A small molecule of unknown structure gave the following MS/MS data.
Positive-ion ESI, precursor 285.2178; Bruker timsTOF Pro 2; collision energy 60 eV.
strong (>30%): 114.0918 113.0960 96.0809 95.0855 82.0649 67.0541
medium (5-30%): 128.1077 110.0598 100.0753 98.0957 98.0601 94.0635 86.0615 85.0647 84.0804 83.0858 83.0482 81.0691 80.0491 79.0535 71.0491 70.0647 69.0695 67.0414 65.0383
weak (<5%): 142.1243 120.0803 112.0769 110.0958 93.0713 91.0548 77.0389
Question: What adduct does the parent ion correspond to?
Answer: [M+H]+
Question: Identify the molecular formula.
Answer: C15H28N2O3
Question: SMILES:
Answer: CNC(=O)C1(COC)CCCN1CCC1CCOCC1
